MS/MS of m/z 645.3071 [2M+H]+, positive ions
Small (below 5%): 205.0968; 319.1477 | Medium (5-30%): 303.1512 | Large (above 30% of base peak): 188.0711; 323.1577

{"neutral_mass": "322.1493", "formula": "C17H20F2N2O2", "groups": "amide, lactam, benzene ring", "smiles": "CN1C(=O)CCc2cc(C(=O)NCC3CCCC3(F)F)ccc21", "instrument": "Bruker timsTOF Pro 2", "collision_energy": "stepped 20/40/60 eV", "ccs": "251.2"}
